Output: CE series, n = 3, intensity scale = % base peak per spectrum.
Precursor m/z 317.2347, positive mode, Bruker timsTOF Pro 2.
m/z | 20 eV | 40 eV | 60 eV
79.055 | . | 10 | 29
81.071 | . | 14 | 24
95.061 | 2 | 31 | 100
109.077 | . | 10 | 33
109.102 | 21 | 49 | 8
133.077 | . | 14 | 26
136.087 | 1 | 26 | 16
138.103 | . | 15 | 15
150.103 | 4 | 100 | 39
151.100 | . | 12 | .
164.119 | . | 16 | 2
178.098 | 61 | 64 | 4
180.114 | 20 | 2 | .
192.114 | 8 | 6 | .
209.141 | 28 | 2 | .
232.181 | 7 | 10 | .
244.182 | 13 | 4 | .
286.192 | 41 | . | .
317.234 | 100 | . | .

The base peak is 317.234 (C18H29N4O+) when the collision energy is low and 95.061 (C5H7N2+) when it is high.
Adduct	[M+H]+
Fragments	286.192 C17H24N3O+, 244.182 C15H22N3+, 209.141 C10H17N4O+, 180.114 C9H14N3O+, 178.098 C9H12N3O+, 164.119 C9H14N3+, 151.100 C7H11N4+, 150.103 C8H12N3+
Formula	C18H28N4O
Smiles	CN1C(=O)CCC(NC2CCC3(CC2)CC3)C1c1ccnn1C
